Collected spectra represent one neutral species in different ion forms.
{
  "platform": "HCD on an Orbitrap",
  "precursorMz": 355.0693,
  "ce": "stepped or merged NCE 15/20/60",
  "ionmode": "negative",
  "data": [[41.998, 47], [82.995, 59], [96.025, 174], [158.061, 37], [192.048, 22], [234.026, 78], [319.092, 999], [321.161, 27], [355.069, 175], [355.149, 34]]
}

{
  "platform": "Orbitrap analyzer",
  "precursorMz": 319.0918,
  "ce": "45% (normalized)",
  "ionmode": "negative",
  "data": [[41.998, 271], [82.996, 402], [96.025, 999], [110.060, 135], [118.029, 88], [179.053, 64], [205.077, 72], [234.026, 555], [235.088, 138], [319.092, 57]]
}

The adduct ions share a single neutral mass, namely 320.0999 from 355.0693 as [M+Cl]-; 320.0991 from 319.0918 as [M-H]-.
Q: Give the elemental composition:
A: C16H17FN2O2S
Q: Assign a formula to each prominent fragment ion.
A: from the [M+Cl]- precursor, 319.092 C16H16FN2O2S-; 96.025 C5H3FN-; 82.995 C4H3S-; 41.998 CNO-
Q: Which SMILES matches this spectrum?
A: O=C(NC(c1cccs1)C1CCOCC1)c1cncc(F)c1
